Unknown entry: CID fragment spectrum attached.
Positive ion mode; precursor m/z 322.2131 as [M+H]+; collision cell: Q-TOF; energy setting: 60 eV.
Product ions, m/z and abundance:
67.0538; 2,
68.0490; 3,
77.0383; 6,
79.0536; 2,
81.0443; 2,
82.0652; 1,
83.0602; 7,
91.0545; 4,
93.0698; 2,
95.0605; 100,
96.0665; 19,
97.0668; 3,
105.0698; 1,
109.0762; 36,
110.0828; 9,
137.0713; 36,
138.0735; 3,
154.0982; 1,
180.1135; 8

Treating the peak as [M+H]+ leaves a neutral of 322.2131 - 1.0073 = 321.2058 Da.
Formula: C17H27N3O3, +1.8 ppm, RDBE 6 (one of 15 candidates at 10 ppm).
Main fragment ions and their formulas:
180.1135 C9H14N3O+, loss of C8H14O2
137.0713 C7H9N2O+, loss of C10H19NO2
109.0762 C6H9N2+, loss of C11H19NO3
95.0605 C5H7N2+, loss of C12H21NO3
91.0545 C7H7+, loss of C10H21N3O3
83.0602 C4H7N2+, loss of C13H21NO3
77.0383 C6H5+, loss of C11H23N3O3
Bond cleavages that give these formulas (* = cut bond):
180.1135 *CC(*)NC(=O)CCc1cncn1C
137.0713 *C(=O)CCc1cncn1C
109.0762 *CCc1cncn1C
95.0605 *Cc1cncn1C
Identity: N-{3-ethoxy-7-oxaspiro[3.5]nonan-1-yl}-3-(1-methyl-1H-imidazol-5-yl)propanamide, C17H27N3O3, structure CCOC1CC(NC(=O)CCc2cncn2C)C12CCOCC2.
